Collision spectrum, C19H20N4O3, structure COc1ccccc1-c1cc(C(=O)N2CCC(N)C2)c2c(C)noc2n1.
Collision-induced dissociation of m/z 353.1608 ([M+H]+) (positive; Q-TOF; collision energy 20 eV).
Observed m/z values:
+++ [above 30% of base peak]: 294.0878 [C16H12N3O3+], 353.1613 [C19H21N4O3+]
++ [5-30%]: 253.0609 [C14H9N2O3+], 269.0912 [C15H13N2O3+], 322.1191 [C18H16N3O3+], 325.1302 [C17H17N4O3+]
+ [below 5%]: 267.0762 [C15H11N2O3+], 284.1017 [C15H14N3O3+], 310.1183 [C17H16N3O3+]
Ion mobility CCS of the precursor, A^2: 185.6
